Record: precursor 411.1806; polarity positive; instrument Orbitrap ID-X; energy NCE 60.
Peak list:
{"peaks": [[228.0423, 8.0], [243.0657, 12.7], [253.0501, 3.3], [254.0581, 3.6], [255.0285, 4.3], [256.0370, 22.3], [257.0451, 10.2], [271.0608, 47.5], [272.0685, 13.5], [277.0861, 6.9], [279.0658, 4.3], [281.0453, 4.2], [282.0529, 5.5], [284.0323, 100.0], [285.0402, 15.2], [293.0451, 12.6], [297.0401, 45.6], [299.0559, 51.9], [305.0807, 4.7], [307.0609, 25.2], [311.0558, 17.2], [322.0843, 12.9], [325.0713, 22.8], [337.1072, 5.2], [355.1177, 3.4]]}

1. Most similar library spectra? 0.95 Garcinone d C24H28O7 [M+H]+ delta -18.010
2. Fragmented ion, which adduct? [M+H]+
3. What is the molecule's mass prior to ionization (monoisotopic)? 410.1729
4. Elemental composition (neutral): C24H26O6
